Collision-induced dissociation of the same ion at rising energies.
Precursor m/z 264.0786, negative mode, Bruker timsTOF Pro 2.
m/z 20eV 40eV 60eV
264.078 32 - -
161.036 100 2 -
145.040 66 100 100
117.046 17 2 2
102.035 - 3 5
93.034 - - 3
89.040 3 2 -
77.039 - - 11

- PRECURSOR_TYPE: [M-H]-
- Propose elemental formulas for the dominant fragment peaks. 145.040 C8H5N2O-; 117.046 C7H5N2-; 77.039 C6H5-
- Assigned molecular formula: C15H11N3O2
- Molecular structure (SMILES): O=C(Nc1nonc1-c1ccccc1)c1ccccc1
